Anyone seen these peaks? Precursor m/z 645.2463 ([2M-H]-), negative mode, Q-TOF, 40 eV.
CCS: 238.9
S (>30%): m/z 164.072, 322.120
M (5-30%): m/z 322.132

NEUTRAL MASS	323.1270
FORMULA	C18H17N3O3
FRAGMENTS	322.120 C18H16N3O3-, 164.072 C9H10NO2-
GROUPS	carboxylic acid, amide, benzene ring, pyridine, imidazole
SMILES	O=C(Cc1cn2ccccc2n1)NC(Cc1ccccc1)C(=O)O
